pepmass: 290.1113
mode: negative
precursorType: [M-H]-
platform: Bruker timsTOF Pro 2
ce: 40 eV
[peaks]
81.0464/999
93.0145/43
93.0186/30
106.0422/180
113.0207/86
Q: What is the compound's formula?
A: C15H15F2N3O
Q: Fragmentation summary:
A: 113.0207 C6H3F2-, 93.0145 C6H2F-
Q: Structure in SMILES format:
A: Cc1[nH]ncc1C(=O)NC(c1cc(F)ccc1F)C1CC1
